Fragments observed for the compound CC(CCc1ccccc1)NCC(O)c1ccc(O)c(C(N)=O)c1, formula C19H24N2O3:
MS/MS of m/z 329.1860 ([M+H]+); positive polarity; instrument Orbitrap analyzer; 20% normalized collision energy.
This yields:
ProductMz = 91.0543 133.1014 162.0551 164.0708 179.0818 190.0864 207.1132 294.1495 311.1757 312.1599 329.1858
Intensity = 21 3 47 9 38 7 60 22 100 8 6
ion = [C7H7+] [C10H13+] [C9H8NO2+] [C9H10NO2+] [C9H11N2O2+] [C11H12NO2+] [C11H15N2O2+] [C19H20NO2+] [C19H23N2O2+] [C19H22NO3+] [C19H25N2O3+]
